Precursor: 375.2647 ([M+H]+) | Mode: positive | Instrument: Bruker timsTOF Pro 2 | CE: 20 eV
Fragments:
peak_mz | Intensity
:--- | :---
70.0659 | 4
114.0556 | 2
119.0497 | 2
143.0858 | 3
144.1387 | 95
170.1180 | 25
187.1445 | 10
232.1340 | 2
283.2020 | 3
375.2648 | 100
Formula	C22H34N2O3
Diagnostic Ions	70.0659 = pyrrolinium (proline/pyrrolidine immonium)
Rdbe	7
Smiles	CC(C)COC1CCN(C(=O)NCC2(c3ccccc3C)CCOCC2)C1
